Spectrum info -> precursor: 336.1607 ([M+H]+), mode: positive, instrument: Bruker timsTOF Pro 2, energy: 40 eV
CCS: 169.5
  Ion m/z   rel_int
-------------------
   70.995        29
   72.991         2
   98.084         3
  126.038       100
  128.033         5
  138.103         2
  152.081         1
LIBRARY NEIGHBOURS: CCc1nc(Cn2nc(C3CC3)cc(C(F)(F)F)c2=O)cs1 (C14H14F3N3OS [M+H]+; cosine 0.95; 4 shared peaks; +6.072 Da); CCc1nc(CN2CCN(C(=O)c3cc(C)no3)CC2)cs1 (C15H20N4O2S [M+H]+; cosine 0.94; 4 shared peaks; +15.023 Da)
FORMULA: C14H21N7OS
FRAGMENTS: 126.038 C6H8NS+
SMILES: CCc1nc(CN2CCCN(C(=O)Cn3cnnn3)CC2)cs1
